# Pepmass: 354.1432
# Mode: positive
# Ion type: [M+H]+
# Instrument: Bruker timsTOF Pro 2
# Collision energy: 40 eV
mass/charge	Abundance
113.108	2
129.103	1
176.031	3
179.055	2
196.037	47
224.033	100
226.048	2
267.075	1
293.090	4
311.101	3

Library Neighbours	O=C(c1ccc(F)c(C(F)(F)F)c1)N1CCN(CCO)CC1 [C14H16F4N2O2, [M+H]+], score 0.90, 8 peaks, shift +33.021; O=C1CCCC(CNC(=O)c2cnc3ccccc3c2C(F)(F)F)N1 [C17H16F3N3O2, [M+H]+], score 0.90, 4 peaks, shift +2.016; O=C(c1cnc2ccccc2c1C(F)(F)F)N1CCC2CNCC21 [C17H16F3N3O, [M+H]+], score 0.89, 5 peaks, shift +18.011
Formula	C17H18F3N3O2
Fragments	293.090 C15H12F3N2O+, 224.033 C11H5F3NO+, 196.037 C10H5F3N+
Smiles	O=C(c1cnc2ccccc2c1C(F)(F)F)N1CCN(CCO)CC1
